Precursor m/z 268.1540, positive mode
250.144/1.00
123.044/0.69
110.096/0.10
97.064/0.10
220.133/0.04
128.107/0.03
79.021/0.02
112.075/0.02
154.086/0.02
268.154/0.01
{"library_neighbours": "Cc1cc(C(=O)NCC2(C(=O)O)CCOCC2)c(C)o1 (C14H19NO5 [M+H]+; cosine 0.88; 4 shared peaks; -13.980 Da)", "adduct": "[M+H]+", "neutral_mass": "267.1471", "candidate_formulas": "C12H23F2NOS (-0.4 ppm), C14H21NO4 (-1.3 ppm), C9H22ClN5O2 (+1.9 ppm); 7 CHNOPSFCl formulas within 5 ppm", "formula": "C14H21NO4", "fragments": "250.144 C14H20NO3+, 220.133 C13H18NO2+, 128.107 C7H14NO+, 123.044 C7H7O2+, 110.096 C7H12N+, 97.064 C6H9O+", "smiles": "CCc1occc1C(=O)N(C)CC1(O)CCOCC1", "instrument": "Orbitrap ID-X", "collision_energy": "20% (normalized)"}
